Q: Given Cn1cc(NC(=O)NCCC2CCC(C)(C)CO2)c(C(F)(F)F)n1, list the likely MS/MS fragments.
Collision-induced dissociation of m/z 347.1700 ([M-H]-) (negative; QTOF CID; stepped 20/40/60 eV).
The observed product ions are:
DOMINANT (>30%)	164.0442 [C5H5F3N3-] / 347.1708 [C15H22F3N4O2-]
INTERMEDIATE (5-30%)	68.9960 [CF3-] / 149.0214
